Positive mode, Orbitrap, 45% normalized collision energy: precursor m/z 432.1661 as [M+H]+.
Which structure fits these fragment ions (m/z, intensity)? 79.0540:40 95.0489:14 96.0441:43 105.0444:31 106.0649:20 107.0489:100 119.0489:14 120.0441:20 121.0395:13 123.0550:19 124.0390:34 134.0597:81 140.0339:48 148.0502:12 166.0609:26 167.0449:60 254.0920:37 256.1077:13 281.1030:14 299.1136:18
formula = C23H21N5O4
smiles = c1ccc(C(=O)NN=Cc2ccccc2OC)nc1C(=O)NN=Cc1ccccc1OC
